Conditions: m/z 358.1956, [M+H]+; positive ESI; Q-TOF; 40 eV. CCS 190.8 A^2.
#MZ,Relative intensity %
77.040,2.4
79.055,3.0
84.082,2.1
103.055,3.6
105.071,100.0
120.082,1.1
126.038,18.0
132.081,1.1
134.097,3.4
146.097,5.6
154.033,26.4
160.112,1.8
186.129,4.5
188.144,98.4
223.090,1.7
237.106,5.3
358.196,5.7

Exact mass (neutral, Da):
357.1875
Give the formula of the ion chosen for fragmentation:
C20H28N3OS+
What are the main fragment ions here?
188.144 C13H18N+, 154.033 C7H8NOS+, 146.097 C10H12N+, 126.038 C6H8NS+, 105.071 C8H9+
Note: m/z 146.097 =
C10H12N+
Determine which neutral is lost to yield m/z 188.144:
C7H10N2OS
Do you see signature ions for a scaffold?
84.082 = tetrahydropyridinium (piperidine type), 77.040 = phenyl
Which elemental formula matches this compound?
C20H27N3OS
Total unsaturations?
9
What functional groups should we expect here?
amide; tertiary amine; benzene ring; piperidine; thiazole
Structure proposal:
CCCc1ncc(C(=O)NC2CCN(CCc3ccccc3)CC2)s1
